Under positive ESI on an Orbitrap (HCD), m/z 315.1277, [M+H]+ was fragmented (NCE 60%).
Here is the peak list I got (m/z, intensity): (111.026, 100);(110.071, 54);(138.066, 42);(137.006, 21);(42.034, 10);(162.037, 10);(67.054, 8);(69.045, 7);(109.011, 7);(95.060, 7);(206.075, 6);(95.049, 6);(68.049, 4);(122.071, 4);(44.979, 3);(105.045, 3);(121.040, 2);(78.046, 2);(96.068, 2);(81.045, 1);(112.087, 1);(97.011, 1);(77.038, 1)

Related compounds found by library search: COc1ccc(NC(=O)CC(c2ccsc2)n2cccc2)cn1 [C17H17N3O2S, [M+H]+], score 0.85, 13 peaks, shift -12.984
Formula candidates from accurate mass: C16H18N4OS (+0.9 ppm), C13H19FN4O2S (-2.7 ppm), C21H15FN2 (-4.8 ppm); 22 CHNOPSFCl formulas within 5 ppm
Chemical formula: C16H18N4OS
Which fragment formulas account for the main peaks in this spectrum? 138.066 C6H8N3O+; 137.006 C7H5OS+; 111.026 C6H7S+; 110.071 C5H8N3+; 42.034 C2H4N+
Report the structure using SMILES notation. Cc1n[nH]c(C)c1NC(=O)CC(c1ccsc1)n1cccc1
Record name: EiM08-39301
